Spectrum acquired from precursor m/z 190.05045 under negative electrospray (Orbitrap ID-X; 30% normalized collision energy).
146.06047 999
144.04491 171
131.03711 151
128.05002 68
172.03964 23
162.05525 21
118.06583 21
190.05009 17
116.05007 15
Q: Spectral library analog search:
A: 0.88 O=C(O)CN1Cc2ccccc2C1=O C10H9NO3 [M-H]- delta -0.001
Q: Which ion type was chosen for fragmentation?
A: [M-H]-
Q: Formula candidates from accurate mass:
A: C5H10ClN5O (+1.8 ppm), C10H9NO3 (-2.7 ppm), C5H9F4NO2 (+4.1 ppm); 4 CHNOPSFCl formulas within 5 ppm
Q: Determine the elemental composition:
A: C10H9NO3
Q: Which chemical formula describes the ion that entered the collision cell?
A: C10H8NO3-
Q: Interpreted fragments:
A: 146.06047 C9H8NO-; 144.04491 C9H6NO-; 131.03711 C8H5NO-; 128.05002 C9H6N-
Q: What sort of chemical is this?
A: Organoheterocyclic compounds / Indoles and derivatives
Q: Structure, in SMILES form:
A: O=C(O)CC1C(=O)Nc2ccccc21
Q: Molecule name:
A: Oxindole-3-acetic acid
